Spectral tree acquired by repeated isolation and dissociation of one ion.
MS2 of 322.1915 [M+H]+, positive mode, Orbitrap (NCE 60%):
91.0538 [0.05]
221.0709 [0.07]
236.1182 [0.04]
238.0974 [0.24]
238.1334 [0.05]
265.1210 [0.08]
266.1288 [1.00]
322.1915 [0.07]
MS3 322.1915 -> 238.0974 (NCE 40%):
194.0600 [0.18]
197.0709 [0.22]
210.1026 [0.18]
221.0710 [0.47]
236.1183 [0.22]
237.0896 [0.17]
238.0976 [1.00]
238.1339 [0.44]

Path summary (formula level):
C20H24N3O+ -(C6H12)-> C14H12N3O+
1. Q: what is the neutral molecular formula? C20H23N3O
2. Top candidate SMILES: CCCCOc1ccc(-c2c(C#N)c(N)nc3c2CCCC3)cc1
